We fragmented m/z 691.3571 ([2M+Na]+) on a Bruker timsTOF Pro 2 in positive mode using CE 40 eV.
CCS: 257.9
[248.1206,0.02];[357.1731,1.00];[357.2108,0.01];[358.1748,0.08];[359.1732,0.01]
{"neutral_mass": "334.1827", "formula": "C17H26N4OS", "fragments": "357.1731 C17H26N4NaOS+", "smiles": "Cc1ncsc1CN(C)CC1CCN(Cc2c(C)noc2C)C1"}
